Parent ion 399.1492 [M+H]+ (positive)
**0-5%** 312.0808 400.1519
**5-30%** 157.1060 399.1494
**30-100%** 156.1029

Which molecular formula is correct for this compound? C20H22N4O3S
Please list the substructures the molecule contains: amide; thioether; benzene ring; morpholine; furan
Canonical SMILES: O=C(CCCSc1nnc(-c2ccco2)n1-c1ccccc1)N1CCOCC1
Known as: 4-{[5-(furan-2-yl)-4-phenyl-4H-1,2,4-triazol-3-yl]sulfanyl}-1-(morpholin-4-yl)butan-1-one
Instrument: Bruker timsTOF Pro 2
Energy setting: 20 eV
CCS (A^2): 197.1
